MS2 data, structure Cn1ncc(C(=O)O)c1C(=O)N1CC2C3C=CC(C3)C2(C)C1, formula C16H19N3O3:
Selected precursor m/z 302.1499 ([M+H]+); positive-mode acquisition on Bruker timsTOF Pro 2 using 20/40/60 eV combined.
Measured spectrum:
strong (>30%): 137.0349 200.0822 218.0933 284.1397
medium (5-30%): 109.0400 302.1501
weak (<5%): 174.1030 185.0589
